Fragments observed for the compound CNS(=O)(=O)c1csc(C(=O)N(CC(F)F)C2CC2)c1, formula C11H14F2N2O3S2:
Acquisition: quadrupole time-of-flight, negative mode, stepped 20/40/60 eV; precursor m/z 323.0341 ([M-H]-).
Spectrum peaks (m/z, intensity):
1) m/z=63.963; ab=103; label=O2S-
2) m/z=64.971; ab=242; label=HO2S-
3) m/z=91.981; ab=443; label=CH2NO2S-
4) m/z=121.000; ab=45
5) m/z=148.994; ab=80
6) m/z=150.001; ab=49
7) m/z=190.033; ab=80; label=C10H8NOS-
8) m/z=210.039; ab=174; label=C10H9FNOS-
9) m/z=230.046; ab=247; label=C10H10F2NOS-
10) m/z=242.990; ab=82; label=C8H7N2O3S2-
11) m/z=275.068; ab=31
12) m/z=283.022; ab=166; label=C11H11N2O3S2-
13) m/z=303.029; ab=1000; label=C11H12FN2O3S2-
14) m/z=323.035; ab=625; label=C11H13F2N2O3S2-
Collision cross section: 169.5
